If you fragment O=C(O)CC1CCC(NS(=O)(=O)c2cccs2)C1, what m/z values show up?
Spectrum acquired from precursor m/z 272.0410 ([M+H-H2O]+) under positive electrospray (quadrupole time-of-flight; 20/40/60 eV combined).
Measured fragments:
146.958 [100] [C4H3O2S2+] 272.042 [47] [C11H14NO3S2+] 108.081 [25] [C7H10N+] 98.991 [21] 82.996 [12] [C4H3S+] 164.968 [5] 81.071 [3] [C6H9+] 91.055 [3] [C7H7+]
Ion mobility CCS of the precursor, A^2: 157.1
